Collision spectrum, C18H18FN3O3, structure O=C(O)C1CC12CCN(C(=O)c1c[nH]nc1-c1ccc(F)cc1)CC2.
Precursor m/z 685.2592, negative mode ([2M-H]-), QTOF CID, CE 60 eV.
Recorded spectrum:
big peaks (30-100%) | 342.1260 154.0875
mid-size peaks (5-30%) | 161.0518 180.0664 324.1151
small peaks (0-5%) | 133.0458
